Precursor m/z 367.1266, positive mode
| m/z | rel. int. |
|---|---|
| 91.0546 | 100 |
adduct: [M+H]+
neutral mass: 366.1191
candidate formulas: C18H17F3N2O3 (+0.5 ppm), C8H15F5N8O3 (+1.6 ppm), C13H26ClF3N2S2 (+4.2 ppm), C13H26ClF2O5P (+5.1 ppm), C14H23ClF4O4 (-7.6 ppm); 116 CHNOPSFCl formulas within 10 ppm
formula: C18H17F3N2O3
smiles: O=C(c1ccc(OCc2ccccc2)nc1)N1CCC(O)(C(F)(F)F)C1
name: 1-[6-(benzyloxy)pyridine-3-carbonyl]-3-(trifluoromethyl)pyrrolidin-3-ol
instrument: Bruker timsTOF Pro 2
collision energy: 60 eV
ccs: 186.8
